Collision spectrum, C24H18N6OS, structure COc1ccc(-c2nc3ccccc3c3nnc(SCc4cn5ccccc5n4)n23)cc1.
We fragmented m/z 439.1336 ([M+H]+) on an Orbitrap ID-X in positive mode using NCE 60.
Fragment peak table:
105.044, 12%
131.060, 100% [C8H7N2+]
132.068, 8% [C8H8N2+]
163.032, 6% [C8H7N2S+]
